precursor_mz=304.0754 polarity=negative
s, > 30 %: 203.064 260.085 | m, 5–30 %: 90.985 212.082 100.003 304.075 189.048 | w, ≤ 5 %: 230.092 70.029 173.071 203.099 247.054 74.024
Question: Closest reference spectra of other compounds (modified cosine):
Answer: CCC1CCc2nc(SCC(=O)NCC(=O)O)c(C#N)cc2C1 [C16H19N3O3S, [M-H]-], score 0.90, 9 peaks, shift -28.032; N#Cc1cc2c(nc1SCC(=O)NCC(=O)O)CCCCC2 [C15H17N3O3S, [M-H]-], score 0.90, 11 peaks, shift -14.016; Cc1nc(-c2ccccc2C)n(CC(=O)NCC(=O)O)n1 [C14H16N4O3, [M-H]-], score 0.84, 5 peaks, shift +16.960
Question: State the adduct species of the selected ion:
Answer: [M-H]-
Question: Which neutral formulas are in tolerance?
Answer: C17H11F4N (-0.3 ppm), C9H16ClN7OS (+0.4 ppm), C14H15N3O3S (-2.4 ppm), C14H12F5NO (-4.0 ppm), C22H11NO (-4.5 ppm); 26 CHNOPSFCl formulas within 5 ppm
Question: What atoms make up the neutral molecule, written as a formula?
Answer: C14H15N3O3S
Question: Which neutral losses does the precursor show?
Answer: CO2 (carbon dioxide) to 260.085
Question: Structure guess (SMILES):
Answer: Nc1c(C(=O)NCC(=O)O)sc2nc3c(cc12)CCCC3
Question: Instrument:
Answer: Orbitrap ID-X
Question: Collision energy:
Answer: 30% (normalized)
